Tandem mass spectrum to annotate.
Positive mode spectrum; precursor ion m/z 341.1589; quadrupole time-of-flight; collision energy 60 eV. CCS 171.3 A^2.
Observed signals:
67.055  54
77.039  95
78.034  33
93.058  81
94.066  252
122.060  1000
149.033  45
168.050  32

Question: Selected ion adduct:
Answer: [M+H]+
Question: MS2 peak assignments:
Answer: 149.033 C5H4F3N2+, 122.060 C7H8NO+, 94.066 C6H8N+, 78.034 C5H4N+, 67.055 C5H7+
Question: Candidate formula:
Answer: C16H19F3N4O
Question: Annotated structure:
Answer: FC(F)(F)c1cnc(C2CCCN(C(=O)c3c(C)ccn3C)C2)[nH]1
